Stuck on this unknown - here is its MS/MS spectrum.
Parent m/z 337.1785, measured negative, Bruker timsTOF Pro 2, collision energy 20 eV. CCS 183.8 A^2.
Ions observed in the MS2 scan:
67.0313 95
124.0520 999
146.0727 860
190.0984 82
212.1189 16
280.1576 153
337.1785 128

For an [M-H]- ion, the uncharged species has mass 337.1785 + 1.0073 = 338.1858 Da.
Of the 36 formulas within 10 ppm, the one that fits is C18H22N6O (+0.8 ppm, RDBE 11).
Explained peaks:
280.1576 C16H18N5-, loss of C2H3NO
190.0984 C10H12N3O-, loss of C8H9N3
146.0727 C8H8N3-, loss of C10H13N3O
124.0520 C5H6N3O-, loss of C13H15N3
67.0313 C3H3N2-, loss of C15H18N4O
Bond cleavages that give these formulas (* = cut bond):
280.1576 *c1ccn(C2CCCN(c3cc(C)nc(C)c3C#N)C2)n1
190.0984 *CCCC(C*)n1ccc(C(=O)NC)n1
146.0727 *N(*)c1cc(C)nc(C)c1C#N
124.0520 *n1ccc(C(=O)NC)n1
This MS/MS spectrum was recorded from CNC(=O)c1ccn(C2CCCN(c3cc(C)nc(C)c3C#N)C2)n1, which has the formula C18H22N6O.
